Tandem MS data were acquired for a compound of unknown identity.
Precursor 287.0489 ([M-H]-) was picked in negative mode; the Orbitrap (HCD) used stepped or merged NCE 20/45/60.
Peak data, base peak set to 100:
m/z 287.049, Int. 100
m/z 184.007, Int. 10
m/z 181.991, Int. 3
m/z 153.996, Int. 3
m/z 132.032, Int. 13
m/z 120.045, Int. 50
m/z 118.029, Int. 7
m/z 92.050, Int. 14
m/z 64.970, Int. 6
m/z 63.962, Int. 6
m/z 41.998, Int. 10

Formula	C14H12N2O3S
Smiles	O=C1Nc2ccccc2S(=O)(=O)N1Cc1ccccc1
